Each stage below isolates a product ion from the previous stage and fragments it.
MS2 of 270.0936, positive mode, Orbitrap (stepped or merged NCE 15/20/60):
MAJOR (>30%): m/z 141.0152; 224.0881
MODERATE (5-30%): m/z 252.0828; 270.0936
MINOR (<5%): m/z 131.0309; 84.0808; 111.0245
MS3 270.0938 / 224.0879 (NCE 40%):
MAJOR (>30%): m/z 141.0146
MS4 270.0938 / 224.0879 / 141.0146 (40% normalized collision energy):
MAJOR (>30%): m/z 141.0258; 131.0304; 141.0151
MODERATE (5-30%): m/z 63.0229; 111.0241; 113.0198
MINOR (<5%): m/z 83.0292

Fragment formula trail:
C13H14F2NO3+, minus CH2O2 gives C12H12F2NO+, minus C5H9N gives C7H3F2O+
1. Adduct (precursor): [M+H]+
2. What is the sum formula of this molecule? C13H13F2NO3
3. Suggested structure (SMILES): O=C(NC1(C(=O)O)CCCC1)c1cc(F)ccc1F
